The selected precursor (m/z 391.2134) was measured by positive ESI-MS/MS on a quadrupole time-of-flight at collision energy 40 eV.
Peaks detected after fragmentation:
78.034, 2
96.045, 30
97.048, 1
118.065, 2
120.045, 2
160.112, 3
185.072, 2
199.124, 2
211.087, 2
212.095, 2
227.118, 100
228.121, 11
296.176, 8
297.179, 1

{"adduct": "[M+H]+", "formula": "C23H26N4O2", "smiles": "Cc1ccccc1-n1ncc(C(=O)N2CCC(Oc3cccnc3)C2)c1C(C)C"}
